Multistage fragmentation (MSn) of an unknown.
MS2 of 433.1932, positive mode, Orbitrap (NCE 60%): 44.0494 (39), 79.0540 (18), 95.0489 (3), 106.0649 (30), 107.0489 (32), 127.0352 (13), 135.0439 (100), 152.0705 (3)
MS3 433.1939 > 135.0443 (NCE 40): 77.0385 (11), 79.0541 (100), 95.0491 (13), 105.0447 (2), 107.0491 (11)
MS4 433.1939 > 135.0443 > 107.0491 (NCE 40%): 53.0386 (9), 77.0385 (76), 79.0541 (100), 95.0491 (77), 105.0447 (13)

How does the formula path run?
C23H27F2N2O4+ -(C15H20F2N2O2)-> C8H7O2+ -(CO)-> C7H7O+
Adduct	[M+H]+
Formula	C23H26F2N2O4
Class	Amino acids, peptides, and analogues
Smiles	CC(NC(=O)Cc1cc(F)cc(F)c1)C(=O)NC(C(=O)OC(C)(C)C)c1ccccc1
Name	dapt
